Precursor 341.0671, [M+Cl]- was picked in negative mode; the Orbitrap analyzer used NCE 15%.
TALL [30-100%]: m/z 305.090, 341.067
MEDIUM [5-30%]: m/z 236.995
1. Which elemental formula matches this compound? C16H13F3N2O
2. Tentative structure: N#CC1(CC(=O)NCC#Cc2ccc(C(F)(F)F)cc2)CC1
